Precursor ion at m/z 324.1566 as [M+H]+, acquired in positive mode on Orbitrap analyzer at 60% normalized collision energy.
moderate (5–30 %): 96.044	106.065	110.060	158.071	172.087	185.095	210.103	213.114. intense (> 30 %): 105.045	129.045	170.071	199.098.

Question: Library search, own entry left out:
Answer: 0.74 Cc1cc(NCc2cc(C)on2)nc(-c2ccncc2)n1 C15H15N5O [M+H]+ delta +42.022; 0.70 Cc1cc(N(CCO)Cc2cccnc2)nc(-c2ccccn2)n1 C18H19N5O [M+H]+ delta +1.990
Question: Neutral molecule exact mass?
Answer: 323.1495
Question: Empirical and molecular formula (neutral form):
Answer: C16H17N7O
Question: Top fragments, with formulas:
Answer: 210.103 C13H12N3+; 199.098 C11H11N4+; 170.071 C10H8N3+; 158.071 C9H8N3+; 105.045 C6H5N2+
Question: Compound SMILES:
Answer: Cc1cc(N2CC(O)(c3cnnn3C)C2)nc(-c2ccccn2)n1
